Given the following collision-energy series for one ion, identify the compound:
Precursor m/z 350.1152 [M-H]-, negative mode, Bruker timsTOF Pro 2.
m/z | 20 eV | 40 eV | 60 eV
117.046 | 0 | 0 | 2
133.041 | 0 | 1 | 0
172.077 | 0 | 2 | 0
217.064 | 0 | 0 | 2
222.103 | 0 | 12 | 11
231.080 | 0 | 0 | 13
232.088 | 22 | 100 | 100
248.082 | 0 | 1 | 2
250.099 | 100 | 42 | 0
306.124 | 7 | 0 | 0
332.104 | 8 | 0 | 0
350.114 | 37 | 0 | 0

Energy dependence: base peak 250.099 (C15H12N3O-) at low CE -> 232.088 (C15H10N3-) at high CE.
Q: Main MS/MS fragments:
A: 250.099 C15H12N3O-; 232.088 C15H10N3-; 222.103 C14H12N3-
Q: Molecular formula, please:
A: C19H17N3O4
Q: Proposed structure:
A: Cc1cccc(-c2nc3ccccc3nc2O)c1NC(=O)CCC(=O)O
